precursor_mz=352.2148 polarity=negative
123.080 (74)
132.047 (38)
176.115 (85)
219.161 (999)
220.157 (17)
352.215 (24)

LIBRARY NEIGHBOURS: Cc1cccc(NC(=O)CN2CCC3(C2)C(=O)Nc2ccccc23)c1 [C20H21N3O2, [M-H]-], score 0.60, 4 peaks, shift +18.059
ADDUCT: [M-H]-
FORMULA: C20H27N5O
PRECURSOR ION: C20H26N5O-
FRAGMENTS: 219.161 C12H19N4-, 132.047 C8H6NO-, 123.080 C8H11O-
SMILES: Cc1cnccc1CC(=O)N1CC(c2nc(C(C)C)n[nH]2)C(C2CC2)C1
INSTRUMENT: Bruker timsTOF Pro 2
COLLISION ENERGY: stepped 20/40/60 eV
CCS: 204.2
